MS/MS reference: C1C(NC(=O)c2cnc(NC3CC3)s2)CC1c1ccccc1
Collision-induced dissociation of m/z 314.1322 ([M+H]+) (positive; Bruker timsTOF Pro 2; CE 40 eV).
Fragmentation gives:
-----
100.010 Th, 0.33 C3H4N2S+
100.022 Th, 0.21
113.017 Th, 0.17 C4H5N2S+
114.038 Th, 0.21
128.017 Th, 0.12
141.048 Th, 0.85 C6H9N2S+
167.028 Th, 0.18 C7H7N2OS+
210.070 Th, 1.00 C9H12N3OS+
-----
